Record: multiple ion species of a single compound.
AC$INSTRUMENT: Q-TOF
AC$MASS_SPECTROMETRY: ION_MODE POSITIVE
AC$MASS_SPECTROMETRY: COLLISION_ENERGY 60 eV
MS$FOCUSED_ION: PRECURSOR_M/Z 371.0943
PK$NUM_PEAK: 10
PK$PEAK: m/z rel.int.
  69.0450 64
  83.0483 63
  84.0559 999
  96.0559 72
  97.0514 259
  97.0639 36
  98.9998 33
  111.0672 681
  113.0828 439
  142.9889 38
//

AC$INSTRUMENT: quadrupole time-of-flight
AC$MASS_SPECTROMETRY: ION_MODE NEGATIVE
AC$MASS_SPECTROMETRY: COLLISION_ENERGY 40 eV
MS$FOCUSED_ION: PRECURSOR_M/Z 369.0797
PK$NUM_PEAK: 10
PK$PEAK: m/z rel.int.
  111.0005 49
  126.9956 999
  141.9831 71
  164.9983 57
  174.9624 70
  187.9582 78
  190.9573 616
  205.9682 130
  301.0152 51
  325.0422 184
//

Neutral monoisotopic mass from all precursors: 370.0870 from 371.0943 as [M+H]+; 370.0870 from 369.0797 as [M-H]-.
Formula: C15H19ClN4O3S
Fragments: from the [M+H]+ precursor, 113.0828 C4H9N4+; 111.0672 C4H7N4+; 97.0514 C3H5N4+; 96.0559 C4H6N3+; 84.0559 C3H6N3+
Smiles: Cn1nncc1CNS(=O)(=O)c1cc(Cl)ccc1OCCC1CC1
